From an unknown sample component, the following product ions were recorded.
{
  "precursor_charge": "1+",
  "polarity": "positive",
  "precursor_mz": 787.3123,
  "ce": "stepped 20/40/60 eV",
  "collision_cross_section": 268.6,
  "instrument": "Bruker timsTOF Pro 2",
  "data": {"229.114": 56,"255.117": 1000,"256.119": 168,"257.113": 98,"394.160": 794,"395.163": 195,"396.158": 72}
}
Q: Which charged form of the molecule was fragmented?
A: [2M+H]+
Q: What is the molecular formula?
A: C19H24FN3O3S
Q: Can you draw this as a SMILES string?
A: CCN(CC)S(=O)(=O)c1cc(NCC(=O)Nc2ccccc2F)ccc1C
